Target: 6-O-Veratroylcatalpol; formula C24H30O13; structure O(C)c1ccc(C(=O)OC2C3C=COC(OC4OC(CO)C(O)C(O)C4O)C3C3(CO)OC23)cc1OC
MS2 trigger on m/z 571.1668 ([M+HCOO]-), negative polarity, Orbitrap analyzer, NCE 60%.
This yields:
44.9979 <0.44>
59.0135 <0.28>
97.0293 <0.28>
123.0086 <0.64>
123.0449 <1.00>
150.0320 <0.48>
177.0554 <0.23>
181.0502 <0.72>
206.0576 <0.70>
221.0813 <0.31>
